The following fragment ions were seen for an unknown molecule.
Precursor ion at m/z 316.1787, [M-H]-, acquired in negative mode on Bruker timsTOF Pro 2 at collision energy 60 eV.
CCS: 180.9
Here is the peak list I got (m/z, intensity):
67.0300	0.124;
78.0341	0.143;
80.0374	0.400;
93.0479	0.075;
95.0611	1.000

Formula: C16H23N5O2
Name: 3-ethyl-N-{[(2R,3S)-2-(1-methyl-1H-pyrazol-5-yl)oxan-3-yl]methyl}-1H-pyrazole-5-carboxamide
Smiles: CCc1cc(C(=O)NCC2CCCOC2c2ccnn2C)[nH]n1
